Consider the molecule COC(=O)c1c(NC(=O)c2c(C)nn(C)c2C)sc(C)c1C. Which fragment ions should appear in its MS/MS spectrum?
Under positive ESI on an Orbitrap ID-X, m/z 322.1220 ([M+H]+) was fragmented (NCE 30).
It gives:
>30%: 180.0115 [C8H6NO2S+], 290.0962 [C14H16N3O2S+]. 5-30%: 137.0709 [C7H9N2O+].
